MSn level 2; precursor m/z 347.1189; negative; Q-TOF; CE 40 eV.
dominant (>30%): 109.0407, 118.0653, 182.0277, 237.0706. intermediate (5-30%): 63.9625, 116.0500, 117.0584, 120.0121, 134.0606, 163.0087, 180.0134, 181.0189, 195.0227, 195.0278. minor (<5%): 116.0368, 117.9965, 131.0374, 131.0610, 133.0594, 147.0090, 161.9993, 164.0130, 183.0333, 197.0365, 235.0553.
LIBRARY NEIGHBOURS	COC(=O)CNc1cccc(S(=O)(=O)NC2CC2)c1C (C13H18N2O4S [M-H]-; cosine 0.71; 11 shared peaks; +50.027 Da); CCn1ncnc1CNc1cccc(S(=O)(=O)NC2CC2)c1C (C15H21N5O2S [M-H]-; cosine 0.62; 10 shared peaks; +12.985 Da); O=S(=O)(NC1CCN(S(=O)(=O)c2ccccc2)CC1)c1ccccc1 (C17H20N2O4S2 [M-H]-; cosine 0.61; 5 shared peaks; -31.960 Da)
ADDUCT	[M-H]-
NEUTRAL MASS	348.1256
CANDIDATE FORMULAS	C8H22ClFN8O2S (+0.8 ppm), C16H20N4O3S (+1.6 ppm), C14H25N2O4PS (-3.1 ppm), C11H18F2N8OS (-8.8 ppm); 87 CHNOPSFCl formulas within 10 ppm
FORMULA	C16H20N4O3S
FRAGMENTS	237.0706 C11H13N2O2S-; 182.0277 C8H8NO2S-; 109.0407 C5H5N2O-
SMILES	Cc1c(NCc2noc(C3CC3)n2)cccc1S(=O)(=O)NC1CC1
